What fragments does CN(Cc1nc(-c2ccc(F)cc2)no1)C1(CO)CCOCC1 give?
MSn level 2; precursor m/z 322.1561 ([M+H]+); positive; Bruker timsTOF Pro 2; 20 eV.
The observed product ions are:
picco 97.065: 199 <C6H9O+> / picco 115.076: 132 <C6H11O2+> / picco 137.052: 33 <C7H6FN2+> / picco 158.119: 832 <C8H16NO2+> / picco 165.047: 229 <C8H6FN2O+> / picco 208.089: 1000 <C10H11FN3O+> / picco 220.089: 27 <C11H11FN3O+> / picco 322.157: 104 <C16H21FN3O3+>
